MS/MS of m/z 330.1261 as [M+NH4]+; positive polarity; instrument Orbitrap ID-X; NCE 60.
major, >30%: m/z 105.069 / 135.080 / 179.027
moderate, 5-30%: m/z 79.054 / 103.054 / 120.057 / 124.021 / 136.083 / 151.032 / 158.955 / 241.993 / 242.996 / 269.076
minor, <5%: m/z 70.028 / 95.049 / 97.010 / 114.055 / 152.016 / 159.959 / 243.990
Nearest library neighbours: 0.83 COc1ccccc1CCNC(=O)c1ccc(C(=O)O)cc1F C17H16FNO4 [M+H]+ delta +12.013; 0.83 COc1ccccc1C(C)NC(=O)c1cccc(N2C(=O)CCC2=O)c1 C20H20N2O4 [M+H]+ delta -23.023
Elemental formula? C17H16N2O2S
Identify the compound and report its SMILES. C(=O)(NCc1ccc(-c2cccs2)o1)Nc1ccccc1C
